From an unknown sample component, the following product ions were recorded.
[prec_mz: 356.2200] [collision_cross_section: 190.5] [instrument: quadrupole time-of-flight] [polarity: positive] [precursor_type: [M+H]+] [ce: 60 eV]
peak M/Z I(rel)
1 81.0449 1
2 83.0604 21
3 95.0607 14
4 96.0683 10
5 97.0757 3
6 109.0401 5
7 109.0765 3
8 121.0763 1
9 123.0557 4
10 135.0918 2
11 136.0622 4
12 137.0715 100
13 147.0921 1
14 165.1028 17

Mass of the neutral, [M+H]+ basis: 356.2200 - 1.0073 = 355.2127 Da
Of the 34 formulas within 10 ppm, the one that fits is C18H25N7O (+1.9 ppm, RDBE 10).
Identify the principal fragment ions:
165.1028 C9H13N2O+, loss of C9H13N5
137.0715 C7H9N2O+, loss of C11H17N5
96.0683 C5H8N2+, loss of C13H18N5O
95.0607 C5H7N2+, loss of C13H19N5O
83.0604 C4H7N2+, loss of C14H19N5O
Rough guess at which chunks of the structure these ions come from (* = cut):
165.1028 *C1CCCOC1c1nccn1C
137.0715 *CCOC(*)c1nccn1C
96.0683 *C(*)c1nccn1C
95.0607 *C(*)c1nccn1C
Final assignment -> 1-tert-butyl-N-[(2S,3S)-2-(1-methyl-1H-imidazol-2-yl)oxan-3-yl]-1H-pyrazolo[3,4-d]pyrimidin-4-amine, C18H25N7O, Cn1ccnc1C1OCCCC1Nc1ncnc2c1cnn2C(C)(C)C
